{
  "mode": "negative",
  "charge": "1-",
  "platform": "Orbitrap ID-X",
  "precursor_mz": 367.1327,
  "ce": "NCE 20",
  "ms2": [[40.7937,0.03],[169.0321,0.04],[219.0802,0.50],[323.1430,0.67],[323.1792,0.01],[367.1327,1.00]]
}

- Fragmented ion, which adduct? [M-H]-
- Formulas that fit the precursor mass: C19H21N4O2P (-0.6 ppm), C17H24N2O5S (-1.7 ppm), C17H21F5O3 (-3.0 ppm); 49 CHNOPSFCl formulas within 5 ppm
- Predicted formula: C17H24N2O5S
- MS2 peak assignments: 323.1430 C16H23N2O3S-; 219.0802 C8H15N2O3S-; 169.0321 C8H9O2S-
- Can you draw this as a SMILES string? Cc1cc(S(=O)(=O)N2CCC3OCCN(C)C3C2)cc(C(=O)O)c1C
